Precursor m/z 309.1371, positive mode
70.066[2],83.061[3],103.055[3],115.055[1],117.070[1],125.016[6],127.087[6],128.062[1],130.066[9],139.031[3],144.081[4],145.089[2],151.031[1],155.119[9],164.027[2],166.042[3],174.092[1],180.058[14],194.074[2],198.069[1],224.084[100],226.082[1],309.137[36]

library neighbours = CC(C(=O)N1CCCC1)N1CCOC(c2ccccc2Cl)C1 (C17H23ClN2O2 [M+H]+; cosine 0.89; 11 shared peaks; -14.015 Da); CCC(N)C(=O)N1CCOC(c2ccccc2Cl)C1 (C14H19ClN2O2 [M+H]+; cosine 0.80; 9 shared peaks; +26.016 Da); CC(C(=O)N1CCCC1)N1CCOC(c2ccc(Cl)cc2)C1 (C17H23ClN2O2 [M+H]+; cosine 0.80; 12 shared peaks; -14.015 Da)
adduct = [M+H]+
neutral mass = 308.1292
formula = C16H21ClN2O2
smiles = CC(C(=O)NC1CC1)N1CCOC(c2ccccc2Cl)C1
name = 2-[2-(2-chlorophenyl)morpholin-4-yl]-N-cyclopropylpropanamide
instrument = Bruker timsTOF Pro 2
collision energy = stepped 20/40/60 eV
ccs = 172.7
